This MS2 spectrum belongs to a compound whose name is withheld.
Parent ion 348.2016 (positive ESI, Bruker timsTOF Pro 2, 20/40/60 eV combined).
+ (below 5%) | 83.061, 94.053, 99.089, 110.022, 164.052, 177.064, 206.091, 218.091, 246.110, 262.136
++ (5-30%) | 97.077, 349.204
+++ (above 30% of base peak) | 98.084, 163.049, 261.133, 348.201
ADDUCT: [M+H]+
FORMULA: C15H24F3N5O
GROUPS: amide; tertiary amine; piperazine; pyrazole; trifluoromethyl
SMILES: CCCNC(=O)CN1CCN(Cc2ccn(CC(F)(F)F)n2)CC1
NAME: N-propyl-2-(4-{[1-(2,2,2-trifluoroethyl)-1H-pyrazol-3-yl]methyl}piperazin-1-yl)acetamide
